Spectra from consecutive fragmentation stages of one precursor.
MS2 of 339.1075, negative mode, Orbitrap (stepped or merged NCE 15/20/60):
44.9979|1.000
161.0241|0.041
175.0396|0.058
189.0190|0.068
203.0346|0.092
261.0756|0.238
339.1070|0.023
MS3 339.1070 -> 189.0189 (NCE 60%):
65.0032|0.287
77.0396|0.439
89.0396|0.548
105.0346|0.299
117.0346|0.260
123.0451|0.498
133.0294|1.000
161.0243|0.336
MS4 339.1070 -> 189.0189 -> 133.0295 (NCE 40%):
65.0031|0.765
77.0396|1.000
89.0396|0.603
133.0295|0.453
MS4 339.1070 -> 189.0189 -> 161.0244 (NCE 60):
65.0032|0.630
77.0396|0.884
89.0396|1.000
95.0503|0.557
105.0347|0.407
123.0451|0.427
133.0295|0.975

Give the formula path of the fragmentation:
C16H19O8- -(C6H14O4)-> C10H5O4- -(C2O2)-> C8H5O2-
C16H19O8- -(C6H14O4)-> C10H5O4- -(CO)-> C9H5O3-
Q: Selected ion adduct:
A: [M+HCOO]-
Q: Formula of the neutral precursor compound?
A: C15H18O6
Q: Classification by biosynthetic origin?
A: Shikimates and Phenylpropanoids; Coumarins
Q: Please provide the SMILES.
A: COc1cc2oc(=O)ccc2cc1C(O)C(O)C(C)(C)O
Q: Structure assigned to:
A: Angelitriol
Q: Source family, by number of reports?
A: Apiaceae
